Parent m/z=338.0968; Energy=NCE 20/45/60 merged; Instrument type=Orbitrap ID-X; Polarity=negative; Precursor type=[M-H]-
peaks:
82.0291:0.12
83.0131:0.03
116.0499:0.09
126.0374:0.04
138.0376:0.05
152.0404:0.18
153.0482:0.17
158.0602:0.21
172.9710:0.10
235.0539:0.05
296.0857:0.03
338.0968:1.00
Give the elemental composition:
C18H17N3O2S
Please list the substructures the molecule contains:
amide, benzene ring, thiazole
Top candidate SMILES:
Cc1onc(-c2ccccc2)c1C(=O)Nc1nc2c(s1)CCCC2
Name:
5-methyl-3-phenyl-N-(4,5,6,7-tetrahydro-1,3-benzothiazol-2-yl)-1,2-oxazole-4-carboxamide
